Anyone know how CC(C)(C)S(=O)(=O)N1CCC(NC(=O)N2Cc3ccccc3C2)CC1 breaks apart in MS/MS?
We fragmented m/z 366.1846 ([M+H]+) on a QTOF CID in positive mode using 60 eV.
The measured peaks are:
Intense [over 30%] | 84.0817, 112.0222, 120.0814, 146.0607
Moderate [5 to 30%] | 78.0346, 79.0424, 80.0499, 91.0550, 93.0708, 118.0658, 119.0496, 127.0873
CCS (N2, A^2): 185.2
